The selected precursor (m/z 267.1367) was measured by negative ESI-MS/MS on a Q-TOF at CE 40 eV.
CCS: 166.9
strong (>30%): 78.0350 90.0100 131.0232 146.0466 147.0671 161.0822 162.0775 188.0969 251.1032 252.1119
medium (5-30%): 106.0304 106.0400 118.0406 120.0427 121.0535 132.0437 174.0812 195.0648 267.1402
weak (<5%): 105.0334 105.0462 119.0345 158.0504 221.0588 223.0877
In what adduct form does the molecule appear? [M-H]-
State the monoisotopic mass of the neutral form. 268.1436
Molecular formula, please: C14H16N6
Parent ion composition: C14H15N6-
Identify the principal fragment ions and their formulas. 252.1119 C13H12N6-, 251.1032 C13H11N6-, 162.0775 C7H8N5-, 146.0466 C6H4N5-, 78.0350 C5H4N-
Translate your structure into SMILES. Cc1nc(NC(C)c2ccncc2)c2cnn(C)c2n1
